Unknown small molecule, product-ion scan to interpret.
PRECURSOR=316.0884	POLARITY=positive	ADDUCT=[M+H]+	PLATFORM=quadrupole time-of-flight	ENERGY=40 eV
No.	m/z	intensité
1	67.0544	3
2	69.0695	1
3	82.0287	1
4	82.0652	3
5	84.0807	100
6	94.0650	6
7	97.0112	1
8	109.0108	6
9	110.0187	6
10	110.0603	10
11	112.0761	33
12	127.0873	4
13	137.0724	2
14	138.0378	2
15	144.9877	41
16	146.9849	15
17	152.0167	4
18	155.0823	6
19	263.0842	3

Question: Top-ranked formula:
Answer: C13H18ClN3O2S
Question: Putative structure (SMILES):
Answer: NC(=O)N1CCCC(C(=O)NCCc2ccc(Cl)s2)C1
